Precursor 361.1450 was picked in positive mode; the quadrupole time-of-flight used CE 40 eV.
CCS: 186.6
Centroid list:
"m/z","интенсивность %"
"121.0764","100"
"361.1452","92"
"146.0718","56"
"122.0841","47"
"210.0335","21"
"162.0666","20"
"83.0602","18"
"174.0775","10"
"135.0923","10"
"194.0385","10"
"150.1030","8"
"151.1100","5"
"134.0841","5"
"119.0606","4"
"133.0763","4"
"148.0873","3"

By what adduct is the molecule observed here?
[M+H]+
Which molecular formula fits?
C16H20N6O2S
Which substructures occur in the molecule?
sulfonamide, pyridine, imidazole, pyrazole
Give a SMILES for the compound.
Cc1nn(C)c2ncc(S(=O)(=O)NCC3CCn4ccnc4C3)cc12
Any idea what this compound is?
N-({5H,6H,7H,8H-imidazo[1,2-a]pyridin-7-yl}methyl)-1,3-dimethyl-1H-pyrazolo[3,4-b]pyridine-5-sulfonamide
